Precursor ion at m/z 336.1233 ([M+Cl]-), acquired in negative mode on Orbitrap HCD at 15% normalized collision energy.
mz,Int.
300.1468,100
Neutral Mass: 301.1539
Formula: C15H19N5O2
Neutral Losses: ClH (hydrogen chloride) to 300.1468
Smiles: CCc1cnccc1C(=O)NCC1CCC(c2ncn[nH]2)O1
